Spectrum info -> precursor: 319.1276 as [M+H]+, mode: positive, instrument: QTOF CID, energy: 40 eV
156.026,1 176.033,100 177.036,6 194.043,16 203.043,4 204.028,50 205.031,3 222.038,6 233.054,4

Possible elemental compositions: C14H17F3N2O3 (+3.8 ppm), C11H22Cl2F2N4 (+4.3 ppm), C16H24ClFOS (-5.4 ppm), C9H18ClF3N6O (+6.5 ppm), C11H24ClFN2O3S (+7.2 ppm); 58 CHNOPSFCl formulas within 10 ppm
Based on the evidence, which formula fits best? C14H17F3N2O3
Main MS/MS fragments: 233.054 C9H8F3N2O2+; 204.028 C8H5F3NO2+; 176.033 C7H5F3NO+
Structure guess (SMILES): c1(OCC(F)(F)F)ccc(C(=O)NCC2(CC)COC2)nc1
Library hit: N-[(3-ethyloxetan-3-yl)methyl]-5-(2,2,2-trifluoroethoxy)pyridine-2-carboxamide
